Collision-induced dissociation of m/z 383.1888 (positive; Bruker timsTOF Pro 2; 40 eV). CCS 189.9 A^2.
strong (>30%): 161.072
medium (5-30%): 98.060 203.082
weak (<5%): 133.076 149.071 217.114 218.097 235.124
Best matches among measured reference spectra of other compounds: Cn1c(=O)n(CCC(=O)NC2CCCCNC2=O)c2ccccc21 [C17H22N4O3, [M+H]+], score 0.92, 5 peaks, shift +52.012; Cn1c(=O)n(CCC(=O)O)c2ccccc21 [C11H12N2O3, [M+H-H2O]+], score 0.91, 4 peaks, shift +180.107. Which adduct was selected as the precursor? [M+H]+. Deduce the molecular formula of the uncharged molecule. C21H23FN4O2. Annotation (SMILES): Cn1c(=O)n(CCC(=O)N2CCNCC2c2cccc(F)c2)c2ccccc21.
